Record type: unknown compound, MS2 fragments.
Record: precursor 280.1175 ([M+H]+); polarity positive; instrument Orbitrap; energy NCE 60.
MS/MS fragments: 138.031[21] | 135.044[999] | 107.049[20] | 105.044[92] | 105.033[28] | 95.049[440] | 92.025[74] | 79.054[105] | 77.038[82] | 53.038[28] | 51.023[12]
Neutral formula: C14H17NO5
Give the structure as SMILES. COc1ccccc1C(=O)N1CCOCC1CC(=O)O
